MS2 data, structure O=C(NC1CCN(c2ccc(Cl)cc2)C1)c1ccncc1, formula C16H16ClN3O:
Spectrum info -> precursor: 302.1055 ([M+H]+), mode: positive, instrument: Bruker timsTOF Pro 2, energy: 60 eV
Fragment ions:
78.034:65 80.050:65 111.000:100 117.058:31 130.065:30 138.011:54 143.074:48
